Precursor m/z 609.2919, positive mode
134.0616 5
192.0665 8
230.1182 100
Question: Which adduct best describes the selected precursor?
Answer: [2M+H]+
Question: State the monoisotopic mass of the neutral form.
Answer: 304.1423
Question: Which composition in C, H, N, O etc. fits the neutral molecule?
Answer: C16H20N2O4
Question: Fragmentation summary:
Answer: 230.1182 C14H16NO2+; 192.0665 C10H10NO3+; 134.0616 C8H8NO+
Question: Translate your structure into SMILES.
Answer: c1cc(C(=O)NCC(=O)O)ccc1CNC(=O)C1CCCC1
Question: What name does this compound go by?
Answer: 2-({4-[(cyclopentylformamido)methyl]phenyl}formamido)acetic acid
Question: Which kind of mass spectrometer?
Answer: Bruker timsTOF Pro 2
Question: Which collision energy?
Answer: 60 eV
Question: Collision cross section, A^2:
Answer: 245.3
